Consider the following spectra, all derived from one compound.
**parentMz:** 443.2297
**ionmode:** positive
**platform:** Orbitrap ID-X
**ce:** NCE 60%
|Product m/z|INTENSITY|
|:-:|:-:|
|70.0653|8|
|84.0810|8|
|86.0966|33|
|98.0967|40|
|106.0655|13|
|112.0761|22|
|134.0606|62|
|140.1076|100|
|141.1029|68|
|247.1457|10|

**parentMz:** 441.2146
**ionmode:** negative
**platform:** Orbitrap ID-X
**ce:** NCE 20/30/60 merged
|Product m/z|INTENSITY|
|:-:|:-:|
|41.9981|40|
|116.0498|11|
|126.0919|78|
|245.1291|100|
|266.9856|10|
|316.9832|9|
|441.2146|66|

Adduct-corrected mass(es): 442.2224 from 443.2297 as [M+H]+, 442.2219 from 441.2146 as [M-H]-.
Question: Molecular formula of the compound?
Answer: C23H30N4O5
Question: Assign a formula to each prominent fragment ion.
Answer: from the [M-H]- precursor, 245.1291 C14H17N2O2-; 126.0919 C7H12NO-; 41.9981 CNO-
Question: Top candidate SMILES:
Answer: CCC1(CC)NC(=O)N(CC(=O)N2CC(C(=O)N3CCCCC3)Oc3ccccc32)C1=O
